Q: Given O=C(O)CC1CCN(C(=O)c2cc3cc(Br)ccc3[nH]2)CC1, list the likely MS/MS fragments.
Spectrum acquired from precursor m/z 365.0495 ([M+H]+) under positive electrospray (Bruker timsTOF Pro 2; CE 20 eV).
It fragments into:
dominant, over 30%: [144.103; 170.082; 365.050]
intermediate, 5 to 30%: [126.092; 127.077; 152.071; 221.955]
minor, up to 5%: [82.066; 109.066; 124.077; 128.071]
Ion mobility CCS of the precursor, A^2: 182.0
